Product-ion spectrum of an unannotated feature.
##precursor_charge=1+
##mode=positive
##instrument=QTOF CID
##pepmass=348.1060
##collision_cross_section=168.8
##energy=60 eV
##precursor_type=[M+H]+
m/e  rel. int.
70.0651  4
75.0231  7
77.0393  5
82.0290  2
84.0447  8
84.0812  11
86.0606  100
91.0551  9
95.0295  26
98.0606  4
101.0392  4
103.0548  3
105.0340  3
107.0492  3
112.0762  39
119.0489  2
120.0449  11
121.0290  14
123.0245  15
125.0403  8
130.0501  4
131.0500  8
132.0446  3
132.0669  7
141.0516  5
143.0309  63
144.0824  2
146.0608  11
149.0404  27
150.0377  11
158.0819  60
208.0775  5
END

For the [M+H]+ case the neutral comes to 348.1060 - 1.0073 = 347.0987 Da.
Candidate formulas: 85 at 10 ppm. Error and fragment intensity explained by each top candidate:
C10H14FN7O6 -0.7 ppm, 100%
C18H18FNO3S -1.2 ppm, 99%
C15H16F3NO5 +1.9 ppm, 100%
C11H18FN7OS2 -3.2 ppm, 98%
C15H19F2NO4S -4.5 ppm, 100%
The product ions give C15H16F3NO5 and C10H14FN7O6 the same support; formula: C15H16F3NO5 (+1.9 ppm, RDBE 7).
Working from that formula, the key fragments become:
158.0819 C7H12NO3+, loss of C8H5F3O2
132.0669 C5H10NO3+, loss of C10H7F3O2
123.0245 C7H4FO+, loss of C8H13F2NO4
120.0449 C7H6NO+, loss of C8H11F3O4
112.0762 C6H10NO+, loss of C9H7F3O4
86.0606 C4H8NO+, loss of C11H9F3O4
84.0812 C5H10N+, loss of C10H7F3O5
84.0447 C4H6NO+, loss of C11H11F3O4
75.0231 C6H3+, loss of C9H14F3NO5
Output: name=4-{2-[2-(trifluoromethyl)phenoxy]propanoyl}morpholine-2-carboxylic acid; formula=C15H16F3NO5; smiles=C1CN(C(=O)C(C)Oc2ccccc2C(F)(F)F)CC(C(=O)O)O1
